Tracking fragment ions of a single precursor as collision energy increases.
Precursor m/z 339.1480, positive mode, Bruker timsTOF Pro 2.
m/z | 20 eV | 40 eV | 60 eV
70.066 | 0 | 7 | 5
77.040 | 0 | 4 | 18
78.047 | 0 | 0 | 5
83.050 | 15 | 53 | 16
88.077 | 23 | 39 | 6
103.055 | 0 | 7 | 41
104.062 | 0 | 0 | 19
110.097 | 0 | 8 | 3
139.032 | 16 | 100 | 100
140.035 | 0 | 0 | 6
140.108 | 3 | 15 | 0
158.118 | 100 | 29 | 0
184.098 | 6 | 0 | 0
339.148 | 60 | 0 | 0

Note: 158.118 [C8H16NO2+] is the top peak at low CE, replaced by 139.032 [C8H8Cl+] once the energy is high.
adduct: [M+H]+
formula: C17H23ClN2O3
smiles: Cc1ccc(Cl)cc1CNC(=O)N1CC(C)OC2(CCOC2)C1
